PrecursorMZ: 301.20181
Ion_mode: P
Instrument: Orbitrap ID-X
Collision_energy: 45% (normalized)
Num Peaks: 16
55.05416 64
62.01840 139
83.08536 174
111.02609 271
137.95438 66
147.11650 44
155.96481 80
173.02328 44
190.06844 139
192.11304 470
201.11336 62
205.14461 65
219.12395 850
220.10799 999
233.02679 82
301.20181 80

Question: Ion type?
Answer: [M+H]+
Question: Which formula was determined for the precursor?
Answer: C17H25N4O+
Question: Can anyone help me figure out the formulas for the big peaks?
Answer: 219.12395 C11H15N4O+, 205.14461 C11H17N4+, 201.11336 C11H13N4+, 83.08536 C6H11+, 55.05416 C4H7+
Question: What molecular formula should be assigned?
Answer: C17H24N4O
Question: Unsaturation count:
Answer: 8
Question: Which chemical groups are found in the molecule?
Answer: amide, pyrazole, pyrimidine
Question: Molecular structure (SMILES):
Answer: CC(C)(C)c1cc(C(=O)NC2CCCCC2)nc2ccnn12
Question: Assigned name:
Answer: 7-TERT-BUTYL-N-CYCLOHEXYLPYRAZOLO[1,5-A]PYRIMIDINE-5-CARBOXAMIDE
